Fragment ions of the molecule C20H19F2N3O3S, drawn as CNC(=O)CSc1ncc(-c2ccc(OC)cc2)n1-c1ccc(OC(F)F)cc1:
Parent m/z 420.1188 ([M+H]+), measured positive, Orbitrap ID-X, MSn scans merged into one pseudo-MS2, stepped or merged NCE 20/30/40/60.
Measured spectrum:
Mass = 133.0647 178.0321 288.0832 289.0909 347.0656 361.0812 389.0763 420.1184
intensity = 11 67 42 12 99 20 100 84
label = - - - - [C17H13F2N2O2S+] [C18H15F2N2O2S+] [C19H15F2N2O3S+] [C20H20F2N3O3S+]
